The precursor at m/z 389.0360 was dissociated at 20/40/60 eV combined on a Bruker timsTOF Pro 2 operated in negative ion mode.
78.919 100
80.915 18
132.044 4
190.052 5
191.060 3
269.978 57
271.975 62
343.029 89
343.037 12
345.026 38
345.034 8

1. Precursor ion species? [M+HCOO]-
2. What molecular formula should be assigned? C13H17BrN2O4
3. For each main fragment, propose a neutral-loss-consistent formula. 343.029 C13H16BrN2O4-; 269.978 C10H9BrNO3-; 78.919 Br-
4. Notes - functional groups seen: amide, alcohol, piperidine, furan, aryl bromide
5. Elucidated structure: CNC(=O)CC1(O)CCCN(C(=O)c2coc(Br)c2)C1
